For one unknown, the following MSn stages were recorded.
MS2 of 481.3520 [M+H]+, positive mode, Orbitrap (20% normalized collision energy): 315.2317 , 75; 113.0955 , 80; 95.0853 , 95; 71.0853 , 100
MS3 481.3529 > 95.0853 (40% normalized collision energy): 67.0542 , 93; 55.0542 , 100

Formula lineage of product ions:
C28H49O6+ -(C21H38O6)-> C7H11+
Which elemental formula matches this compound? C28H48O6. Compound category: Steroids and steroid derivatives / Steroid lactones. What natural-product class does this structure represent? Terpenoids > Steroids > Ergostane steroids. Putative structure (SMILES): CC(C)C(C)C(O)C(O)C(C)C1CCC2C3COC(=O)C4CC(O)C(O)CC4(C)C3CCC12C. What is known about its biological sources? Vicia faba, Catharanthus roseus, Arabidopsis thaliana, Fagopyrum esculentum and 7 more.
